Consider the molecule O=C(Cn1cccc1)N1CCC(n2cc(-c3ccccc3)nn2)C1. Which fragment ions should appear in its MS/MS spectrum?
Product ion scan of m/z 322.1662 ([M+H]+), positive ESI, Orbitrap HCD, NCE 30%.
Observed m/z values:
70.0648 149, 80.0491 1000, 82.0648 71, 91.0539 150, 149.1069 99, 158.0960 158, 170.0963 477, 276.1508 73
